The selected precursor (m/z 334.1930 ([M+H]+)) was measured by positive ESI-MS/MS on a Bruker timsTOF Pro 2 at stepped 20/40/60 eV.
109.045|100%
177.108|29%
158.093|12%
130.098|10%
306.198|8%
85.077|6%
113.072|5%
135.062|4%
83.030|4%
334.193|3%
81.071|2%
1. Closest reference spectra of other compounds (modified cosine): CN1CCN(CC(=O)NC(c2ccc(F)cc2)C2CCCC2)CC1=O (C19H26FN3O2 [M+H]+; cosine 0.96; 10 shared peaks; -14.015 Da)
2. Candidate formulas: C18H24FN3O2 (+1.4 ppm), C13H24F5N3O (+5.3 ppm), C16H23F4N3 (+8.7 ppm); 25 CHNOPSFCl formulas within 10 ppm
3. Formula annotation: C18H24FN3O2
4. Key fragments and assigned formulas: 306.198 C17H25FN3O+; 177.108 C12H14F+; 158.093 C6H12N3O2+; 135.062 C9H8F+; 130.098 C5H12N3O+; 113.072 C5H9N2O+; 109.045 C7H6F+; 85.077 C4H9N2+
5. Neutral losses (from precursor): CO (carbon monoxide) to 306.198
6. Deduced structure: O=C1CN(CC(=O)NC(c2ccc(F)cc2)C2CCCC2)CCN1
